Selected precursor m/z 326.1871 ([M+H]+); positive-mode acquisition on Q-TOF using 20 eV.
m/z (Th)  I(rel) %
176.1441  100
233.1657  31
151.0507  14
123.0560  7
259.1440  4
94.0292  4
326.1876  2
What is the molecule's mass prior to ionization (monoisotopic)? 325.1790
Calculated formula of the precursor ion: C19H24N3O2+
Base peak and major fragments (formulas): 259.1440 C15H19N2O2+, 233.1657 C14H21N2O+, 176.1441 C12H18N+, 151.0507 C7H7N2O2+, 123.0560 C6H7N2O+, 94.0292 C5H4NO+
The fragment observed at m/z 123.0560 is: C6H7N2O+
Which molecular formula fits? C19H23N3O2
What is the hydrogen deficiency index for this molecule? 10
What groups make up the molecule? amide; benzene ring; piperidine
Annotated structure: N(CC(=O)N1CCC(Cc2ccccc2)CC1)C(=O)c1ccc[nH]1
Name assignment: N-[2-(4-benzylpiperidin-1-yl)-2-oxoethyl]-1H-pyrrole-2-carboxamide
